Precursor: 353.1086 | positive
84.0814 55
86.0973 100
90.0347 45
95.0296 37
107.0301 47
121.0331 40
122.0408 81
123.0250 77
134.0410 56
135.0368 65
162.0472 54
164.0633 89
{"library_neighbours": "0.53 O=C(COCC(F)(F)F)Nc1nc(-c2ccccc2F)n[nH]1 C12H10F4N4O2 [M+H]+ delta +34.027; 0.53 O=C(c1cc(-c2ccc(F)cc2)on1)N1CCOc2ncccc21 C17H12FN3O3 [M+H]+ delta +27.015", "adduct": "[M+H]+", "formula": "C15H17FN4O3S", "fragments": "164.0633 C8H7FN3+; 162.0472 C8H5FN3+; 95.0296 C6H4F+; 86.0973 C5H12N+; 84.0814 C5H10N+", "smiles": "O=C(CS(=O)(=O)c1nnc(-c2ccccc2F)[nH]1)N1CCCCC1", "instrument": "Bruker timsTOF Pro 2", "collision_energy": "60 eV", "ccs": "178.6"}
